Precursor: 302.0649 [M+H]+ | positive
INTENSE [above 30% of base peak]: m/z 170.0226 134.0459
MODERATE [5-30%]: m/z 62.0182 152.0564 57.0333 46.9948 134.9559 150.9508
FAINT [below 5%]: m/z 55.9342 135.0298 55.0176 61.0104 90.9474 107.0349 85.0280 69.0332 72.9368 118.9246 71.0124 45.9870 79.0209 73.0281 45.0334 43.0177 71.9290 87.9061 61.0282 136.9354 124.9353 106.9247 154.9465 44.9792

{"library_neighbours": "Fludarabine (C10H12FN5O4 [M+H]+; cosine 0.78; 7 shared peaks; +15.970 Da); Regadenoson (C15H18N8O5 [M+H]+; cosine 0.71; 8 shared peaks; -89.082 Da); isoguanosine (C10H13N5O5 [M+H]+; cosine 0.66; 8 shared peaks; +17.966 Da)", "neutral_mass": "301.0578", "candidate_formulas": "C10H12ClN5O4 (-0.5 ppm), C9H12FN7S2 (-1.1 ppm), C11H15F4NS2 (-1.9 ppm), C11H13ClFN5S (+4.0 ppm); 24 CHNOPSFCl formulas within 5 ppm", "formula": "C10H12ClN5O4", "fragments": "170.0226 C5H5ClN5+; 134.0459 C5H4N5+; 85.0280 C4H5O2+; 57.0333 C3H5O+; 55.0176 C3H3O+", "class": "Nucleosides, nucleotides, and analogues > Purine nucleosides", "np_class": "Carbohydrates; Nucleosides", "smiles": "Nc1nc(Cl)nc2c1ncn2C1OC(CO)C(O)C1O", "name": "2-Chloroadenosine", "reported_from": "Ophiocordyceps sinensis", "instrument": "Orbitrap ID-X", "collision_energy": "NCE 60"}
